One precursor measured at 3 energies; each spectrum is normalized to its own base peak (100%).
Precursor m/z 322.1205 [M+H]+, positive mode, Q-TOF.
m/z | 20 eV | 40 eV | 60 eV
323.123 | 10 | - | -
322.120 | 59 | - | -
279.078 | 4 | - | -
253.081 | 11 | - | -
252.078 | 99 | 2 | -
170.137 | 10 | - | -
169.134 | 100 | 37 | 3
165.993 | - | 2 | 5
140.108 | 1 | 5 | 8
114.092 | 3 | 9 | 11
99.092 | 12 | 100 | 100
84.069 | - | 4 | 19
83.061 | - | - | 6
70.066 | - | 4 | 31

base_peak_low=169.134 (C9H17N2O+); base_peak_high=99.092 (C5H11N2+)
Top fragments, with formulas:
252.078 C9H13F3N3S+; 169.134 C9H17N2O+; 114.092 C6H12NO+; 99.092 C5H11N2+; 84.069 C4H8N2+; 70.066 C4H8N+
Composition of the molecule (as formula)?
C13H18F3N3OS
Which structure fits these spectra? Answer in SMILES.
CC(C)C(=O)N1CCN(Cc2nc(C(F)(F)F)cs2)CC1
Identify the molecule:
2-methyl-1-(4-{[4-(trifluoromethyl)-1,3-thiazol-2-yl]methyl}piperazin-1-yl)propan-1-one
